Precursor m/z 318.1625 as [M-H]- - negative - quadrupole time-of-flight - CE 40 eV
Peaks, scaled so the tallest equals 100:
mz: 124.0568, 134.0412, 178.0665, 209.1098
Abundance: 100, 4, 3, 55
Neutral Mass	319.1696
Formula	C17H22FN3O2
Precursor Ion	C17H21FN3O2-
Fragments	209.1098 C11H14FN2O-; 134.0412 C8H5FN-; 124.0568 C7H7FN-
Smiles	Cc1ccc(F)cc1NC(=O)C(C)N(C)Cc1c(C)noc1C
